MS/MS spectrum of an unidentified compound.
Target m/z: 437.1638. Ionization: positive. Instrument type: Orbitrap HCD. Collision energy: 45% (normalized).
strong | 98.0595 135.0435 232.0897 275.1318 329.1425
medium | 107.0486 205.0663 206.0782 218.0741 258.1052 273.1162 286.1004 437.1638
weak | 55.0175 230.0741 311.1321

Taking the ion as [M+H]+, the neutral mass is 437.1638 - 1.0073 = 436.1565 Da.
Tolerance 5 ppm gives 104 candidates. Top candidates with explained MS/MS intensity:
C15H20N10O6 -0.5 ppm, 100%
C15H28N6O5S2 +0.6 ppm, 100%
C23H24N4O3S -0.9 ppm, 97%
C17H23F3N4O6 -1.0 ppm, 100%
Explained-intensity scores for C23H24N4O3S and C15H20N10O6 are indistinguishable; the molecular formula is C23H24N4O3S (-0.9 ppm, RDBE 14).
Annotated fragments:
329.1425 C17H21N4OS+, loss of C6H4O2
275.1318 C14H19N4S+, loss of C9H6O3
273.1162 C14H17N4S+, loss of C9H8O3
232.0897 C12H14N3S+, loss of C11H11NO3
218.0741 C11H12N3S+, loss of C12H13NO3
135.0435 C8H7O2+, loss of C15H18N4OS
98.0595 C5H8NO+, loss of C18H17N3O2S
Which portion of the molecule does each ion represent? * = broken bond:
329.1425 *CC(*)C(=O)N1CCN(c2ccc(-c3nc(CC)cs3)cn2)CC1
275.1318 *N1CCN(c2ccc(-c3nc(CC)cs3)cn2)CC1
273.1162 *N1CCN(c2ccc(-c3nc(CC)cs3)cn2)CC1
135.0435 *C1COc2ccccc2O1
Answer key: 1-(2,3-DIHYDRO-1,4-BENZODIOXINE-2-CARBONYL)-4-[5-(4-ETHYL-1,3-THIAZOL-2-YL)PYRIDIN-2-YL]PIPERAZINE (C23H24N4O3S); SMILES CCc1csc(-c2ccc(N3CCN(C(=O)C4COc5ccccc5O4)CC3)nc2)n1
